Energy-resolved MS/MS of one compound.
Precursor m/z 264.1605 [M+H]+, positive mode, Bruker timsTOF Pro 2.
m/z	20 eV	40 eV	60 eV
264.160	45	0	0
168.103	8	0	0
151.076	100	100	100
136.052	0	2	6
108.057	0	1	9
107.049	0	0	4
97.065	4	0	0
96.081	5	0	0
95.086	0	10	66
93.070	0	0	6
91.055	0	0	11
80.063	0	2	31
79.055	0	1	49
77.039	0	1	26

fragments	151.076 C9H11O2+, 95.086 C7H11+, 91.055 C7H7+, 80.063 C6H8+, 79.055 C6H7+, 77.039 C6H5+
formula	C15H21NO3
smiles	C=CC1OCCC1NC(=O)c1cc(CC)c(CC)o1
